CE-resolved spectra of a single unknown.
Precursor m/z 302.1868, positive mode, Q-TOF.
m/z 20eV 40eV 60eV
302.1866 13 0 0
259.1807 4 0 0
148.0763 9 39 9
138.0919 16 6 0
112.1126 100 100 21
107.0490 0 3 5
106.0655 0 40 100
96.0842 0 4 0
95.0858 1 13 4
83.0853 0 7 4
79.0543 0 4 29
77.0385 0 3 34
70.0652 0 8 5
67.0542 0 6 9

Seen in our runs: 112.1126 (C7H14N+) tops the low-energy scan, 106.0655 (C7H8N+) tops the high-energy scan.
Question: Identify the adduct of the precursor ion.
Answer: [M+H]+
Question: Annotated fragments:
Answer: 148.0763 C9H10NO+; 138.0919 C8H12NO+; 112.1126 C7H14N+; 106.0655 C7H8N+; 95.0858 C7H11+; 79.0543 C6H7+; 77.0385 C6H5+
Question: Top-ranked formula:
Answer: C17H23N3O2
Question: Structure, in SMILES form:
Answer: C=CC1CCN(C(=O)NCc2cccc(NC(C)=O)c2)CC1
